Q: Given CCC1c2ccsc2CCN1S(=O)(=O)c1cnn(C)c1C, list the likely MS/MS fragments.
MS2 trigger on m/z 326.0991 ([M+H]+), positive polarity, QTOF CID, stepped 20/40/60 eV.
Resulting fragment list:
<peaks>
95.061; I=20 C5H7N2+
96.069; I=100 C5H8N2+
97.012; I=2 C5H5S+
111.027; I=40 C6H7S+
137.042; I=2 C8H9S+
139.058; I=3 C8H11S+
151.058; I=8 C9H11S+
159.023; I=30
161.038; I=10 C5H9N2O2S+
166.068; I=5 C9H12NS+
188.049; I=77
230.031; I=4 C9H12NO2S2+
269.042; I=3 C11H13N2O2S2+
326.100; I=66 C14H20N3O2S2+
</peaks>
